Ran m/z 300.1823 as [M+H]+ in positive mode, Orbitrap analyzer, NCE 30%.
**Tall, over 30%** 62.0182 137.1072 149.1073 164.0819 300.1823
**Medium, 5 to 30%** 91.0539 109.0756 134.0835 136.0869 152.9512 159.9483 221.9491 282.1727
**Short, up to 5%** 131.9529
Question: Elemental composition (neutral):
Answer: C16H21N5O
Question: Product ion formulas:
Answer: 164.0819 C8H10N3O+; 149.1073 C9H13N2+; 137.1072 C8H13N2+; 136.0869 C7H10N3+; 134.0835 C8H10N2+
Question: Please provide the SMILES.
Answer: O=C(Nc1ccccc1N(C)C)C1CCc2nc(C)nn2C1
